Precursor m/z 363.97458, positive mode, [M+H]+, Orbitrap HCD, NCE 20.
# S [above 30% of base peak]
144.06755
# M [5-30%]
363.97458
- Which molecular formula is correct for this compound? C14H10BrN3O2S
- Any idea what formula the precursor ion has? C14H11BrN3O2S+
- Note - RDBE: 11
- Write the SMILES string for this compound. O=S(=O)(Nc1cccc2cccnc12)c1cncc(Br)c1
